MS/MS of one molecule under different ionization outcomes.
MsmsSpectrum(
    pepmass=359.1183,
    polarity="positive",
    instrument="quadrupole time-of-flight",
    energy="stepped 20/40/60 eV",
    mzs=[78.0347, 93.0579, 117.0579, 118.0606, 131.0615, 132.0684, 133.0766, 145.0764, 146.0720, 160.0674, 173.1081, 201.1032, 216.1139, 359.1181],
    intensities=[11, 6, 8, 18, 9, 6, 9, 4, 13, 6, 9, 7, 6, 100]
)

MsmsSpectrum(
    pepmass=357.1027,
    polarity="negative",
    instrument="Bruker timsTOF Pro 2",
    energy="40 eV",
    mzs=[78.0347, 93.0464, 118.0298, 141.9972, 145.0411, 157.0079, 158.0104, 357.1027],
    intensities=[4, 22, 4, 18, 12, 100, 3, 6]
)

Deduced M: 358.1110 from 359.1183 as [M+H]+, 358.1100 from 357.1027 as [M-H]-.
1. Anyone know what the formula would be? C17H18N4O3S
2. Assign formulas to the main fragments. from the [M-H]- precursor, 157.0079 C5H5N2O2S-; 145.0411 C8H5N2O-; 141.9972 C5H4NO2S-; 118.0298 C7H4NO-; 78.0347 C5H4N-
3. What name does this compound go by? N-[(2S,3R)-1-cyclopropyl-5-oxo-2-(pyridin-3-yl)pyrrolidin-3-yl]pyridine-3-sulfonamide
4. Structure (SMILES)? c1(C2C(NS(=O)(=O)c3cccnc3)CC(=O)N2C2CC2)cccnc1
